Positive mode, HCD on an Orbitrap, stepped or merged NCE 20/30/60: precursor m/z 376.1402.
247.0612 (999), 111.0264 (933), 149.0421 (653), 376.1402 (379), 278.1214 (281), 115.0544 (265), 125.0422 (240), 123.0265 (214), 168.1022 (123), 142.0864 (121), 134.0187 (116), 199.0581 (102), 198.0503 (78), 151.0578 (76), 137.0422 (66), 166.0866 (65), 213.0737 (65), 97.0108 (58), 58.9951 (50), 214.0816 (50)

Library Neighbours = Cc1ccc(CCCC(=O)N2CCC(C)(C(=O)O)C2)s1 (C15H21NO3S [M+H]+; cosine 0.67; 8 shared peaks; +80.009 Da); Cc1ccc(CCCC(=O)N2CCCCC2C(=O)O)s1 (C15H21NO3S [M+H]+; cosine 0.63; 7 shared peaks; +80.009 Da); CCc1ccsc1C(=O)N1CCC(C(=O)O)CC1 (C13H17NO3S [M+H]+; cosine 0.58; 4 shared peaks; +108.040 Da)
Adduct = [M+H]+
Candidate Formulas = C12H18F5N5O3 (-0.2 ppm), C20H25NO2S2 (+0.7 ppm), C14H28Cl2FN3OS (+4.0 ppm), C9H20ClF2N9O3 (-4.4 ppm); 48 CHNOPSFCl formulas within 5 ppm
Formula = C20H25NO2S2
Fragments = 278.1214 C15H20NO2S+, 247.0612 C14H15S2+, 149.0421 C9H9S+
Class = Piperidines / Piperidinecarboxylic acids and derivatives
Smiles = Cc1ccsc1C(=CCCN1CCCC(C(=O)O)C1)c1sccc1C
Name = tiagabine
